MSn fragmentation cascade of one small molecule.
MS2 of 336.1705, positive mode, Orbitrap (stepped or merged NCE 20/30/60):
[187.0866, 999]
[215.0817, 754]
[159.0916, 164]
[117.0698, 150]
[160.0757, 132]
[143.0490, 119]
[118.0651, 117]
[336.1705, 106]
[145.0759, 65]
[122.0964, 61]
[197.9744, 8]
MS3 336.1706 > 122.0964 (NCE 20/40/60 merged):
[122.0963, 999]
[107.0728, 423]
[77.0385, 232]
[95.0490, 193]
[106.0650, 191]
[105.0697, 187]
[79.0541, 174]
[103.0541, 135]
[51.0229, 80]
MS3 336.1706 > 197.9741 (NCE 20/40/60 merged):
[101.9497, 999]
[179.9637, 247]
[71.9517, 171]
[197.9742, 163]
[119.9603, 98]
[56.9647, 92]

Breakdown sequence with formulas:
C20H22N3O2+ -(C12H10N2O2)-> C8H12N+
So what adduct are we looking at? [M+H]+
What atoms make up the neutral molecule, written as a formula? C20H21N3O2
Structure, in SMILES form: Cc1ccc(-c2cc(=O)n(CC(=O)Nc3ccc(C)c(C)c3)[nH]2)cc1
Name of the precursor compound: N-(3,4-DIMETHYLPHENYL)-2-[3-(4-METHYLPHENYL)-5-OXO-2,5-DIHYDRO-1H-PYRAZOL-1-YL]ACETAMIDE
